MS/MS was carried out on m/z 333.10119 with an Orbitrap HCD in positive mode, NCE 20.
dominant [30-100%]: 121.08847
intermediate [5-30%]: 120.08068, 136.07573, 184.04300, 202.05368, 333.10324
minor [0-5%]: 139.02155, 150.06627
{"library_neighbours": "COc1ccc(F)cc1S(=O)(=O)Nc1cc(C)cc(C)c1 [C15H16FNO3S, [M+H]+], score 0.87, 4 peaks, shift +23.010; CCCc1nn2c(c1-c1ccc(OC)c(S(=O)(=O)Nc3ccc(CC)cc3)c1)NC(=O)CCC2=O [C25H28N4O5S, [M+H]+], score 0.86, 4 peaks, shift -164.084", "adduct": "[M+H]+", "neutral_mass": "332.0943", "formula": "C15H16N4O3S", "groups": "aniline nitrogen; sulfonamide; benzene ring", "name": "N-(3,4-DIMETHYLPHENYL)-2-METHYL-1-OXO-1H,2H-PYRROLO[1,2-D][1,2,4]TRIAZINE-7-SULFONAMIDE", "smiles": "S(=O)(=O)(Nc1ccc(C)c(C)c1)c1cc2c(=O)n(C)ncn2c1"}
